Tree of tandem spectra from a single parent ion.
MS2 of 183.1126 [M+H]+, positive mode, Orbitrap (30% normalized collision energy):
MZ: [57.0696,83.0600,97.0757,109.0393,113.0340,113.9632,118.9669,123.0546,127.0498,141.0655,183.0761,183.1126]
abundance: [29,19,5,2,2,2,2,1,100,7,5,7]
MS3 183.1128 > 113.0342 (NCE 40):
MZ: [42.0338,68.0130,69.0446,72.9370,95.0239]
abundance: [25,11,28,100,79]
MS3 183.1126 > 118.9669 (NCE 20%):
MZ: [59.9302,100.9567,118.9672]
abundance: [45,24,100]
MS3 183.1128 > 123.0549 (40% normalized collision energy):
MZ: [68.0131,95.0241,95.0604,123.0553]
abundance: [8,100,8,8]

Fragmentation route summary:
C9H15N2O2+ -(C5H10)-> C4H5N2O2+
C9H15N2O2+ -(C3H8O)-> C6H7N2O+
formula: C9H14N2O2
smiles: Cc1nn(C(C)(C)C)cc1C(=O)O
